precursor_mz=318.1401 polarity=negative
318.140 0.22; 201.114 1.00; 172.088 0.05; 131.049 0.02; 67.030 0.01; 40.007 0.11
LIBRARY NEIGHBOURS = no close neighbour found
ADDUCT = [M-H]-
FORMULA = C15H21N5OS
GROUPS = methoxy, pyridine, pyrrolidine
SMILES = COC(C)c1nsc(NCc2ccnc(N3CCCC3)c2)n1
INSTRUMENT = Orbitrap ID-X, MSn scans merged into one pseudo-MS2
COLLISION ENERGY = merged NCE 20/30/40/45/60
